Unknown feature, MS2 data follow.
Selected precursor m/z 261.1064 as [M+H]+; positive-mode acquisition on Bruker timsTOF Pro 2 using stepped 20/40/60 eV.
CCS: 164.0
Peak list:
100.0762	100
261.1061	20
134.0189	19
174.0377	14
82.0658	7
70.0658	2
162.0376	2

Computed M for [M+H]+: 261.1064 - 1.0073 = 260.0991
25 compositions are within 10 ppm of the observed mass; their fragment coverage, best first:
C14H16N2OS +3.0 ppm, 100%
C11H17FN2O2S -1.4 ppm, 89%
C8H15F3N2O4 +2.8 ppm, 82%
Since C14H16N2OS explains more fragment intensity than any rival, it was chosen (+3.0 ppm, RDBE 8).
Explained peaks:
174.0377 C10H8NS+, loss of C4H9NO
100.0762 C5H10NO+, loss of C9H7NS
82.0658 C5H8N+, loss of C9H9NOS
Fragment-to-structure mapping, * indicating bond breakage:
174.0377 *Cc1nc(-c2ccccc2)cs1
100.0762 *CN1CCC(O)C1
82.0658 *CN1CCC(*)C1
Best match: OC1CCN(Cc2nc(-c3ccccc3)cs2)C1 [C14H16N2OS]
